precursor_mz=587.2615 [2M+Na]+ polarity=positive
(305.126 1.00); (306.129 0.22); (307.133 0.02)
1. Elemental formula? C17H18N2O2
2. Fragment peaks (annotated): 305.126 C17H18N2NaO2+
3. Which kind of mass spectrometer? Bruker timsTOF Pro 2
4. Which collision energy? stepped 20/40/60 eV
5. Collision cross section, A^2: 255.0
